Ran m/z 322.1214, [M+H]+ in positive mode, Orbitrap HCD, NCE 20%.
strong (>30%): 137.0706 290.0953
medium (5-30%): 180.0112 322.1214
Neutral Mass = 321.1147
Formula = C15H19N3O3S
Smiles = COC(=O)c1c(NC(=O)c2c(C)nn(C)c2C)sc(C)c1C
